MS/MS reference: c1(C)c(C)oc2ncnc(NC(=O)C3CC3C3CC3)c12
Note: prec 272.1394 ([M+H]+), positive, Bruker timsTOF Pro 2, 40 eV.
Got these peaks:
+++ (30-100%): 164.0826
++ (5-30%): 79.0541, 81.0699, 120.0445, 147.0558
+ (0-5%): 77.0384, 92.0497, 190.0616
CCS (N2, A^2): 165.7
